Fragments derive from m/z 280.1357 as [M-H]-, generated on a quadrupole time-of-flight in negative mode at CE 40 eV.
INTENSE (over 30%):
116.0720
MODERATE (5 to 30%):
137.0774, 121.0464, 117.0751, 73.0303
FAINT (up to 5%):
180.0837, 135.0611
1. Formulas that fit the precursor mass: C15H20FNO3 (+0.9 ppm), C11H19N7S (+2.5 ppm), C10H23N3O4S (+7.3 ppm), C13H17F2N5 (-7.9 ppm), C13H20ClN5 (+8.0 ppm); 17 CHNOPSFCl formulas within 10 ppm
2. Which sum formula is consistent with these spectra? C15H20FNO3
3. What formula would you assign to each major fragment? 137.0774 C9H10F-, 116.0720 C5H10NO2-, 73.0303 C3H5O2-
4. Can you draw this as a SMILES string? CCC(C(=O)NC(C)C(C)C(=O)O)c1ccc(F)cc1
